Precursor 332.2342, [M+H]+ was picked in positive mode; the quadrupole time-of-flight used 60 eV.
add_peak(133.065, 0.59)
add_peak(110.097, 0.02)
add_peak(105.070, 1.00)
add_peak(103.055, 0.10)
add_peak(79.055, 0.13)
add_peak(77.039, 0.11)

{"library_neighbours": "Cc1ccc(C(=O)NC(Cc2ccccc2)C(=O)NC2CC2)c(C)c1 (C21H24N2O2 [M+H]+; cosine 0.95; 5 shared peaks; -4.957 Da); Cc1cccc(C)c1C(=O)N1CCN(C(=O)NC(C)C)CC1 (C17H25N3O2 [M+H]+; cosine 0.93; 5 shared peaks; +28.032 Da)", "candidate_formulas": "C19H29N3O2 (+2.9 ppm), C9H27F2N9O2 (+4.1 ppm), C14H30ClN7 (+5.4 ppm); 13 CHNOPSFCl formulas within 10 ppm", "formula": "C19H29N3O2", "smiles": "Cc1cccc(C)c1C(=O)NCC1CCN(CC(=O)N(C)C)CC1"}
